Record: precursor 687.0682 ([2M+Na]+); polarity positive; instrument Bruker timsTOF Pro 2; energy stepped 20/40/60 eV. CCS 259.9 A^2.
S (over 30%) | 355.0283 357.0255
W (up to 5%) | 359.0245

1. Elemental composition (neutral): C16H13ClN2O2S
